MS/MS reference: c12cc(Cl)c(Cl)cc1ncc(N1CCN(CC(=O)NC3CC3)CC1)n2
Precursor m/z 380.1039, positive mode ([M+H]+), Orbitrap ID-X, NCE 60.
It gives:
56.049 : 225
80.049 : 99
82.065 : 413
196.966 : 121
212.998 : 311
214.977 : 233
240.009 : 999
266.024 : 755
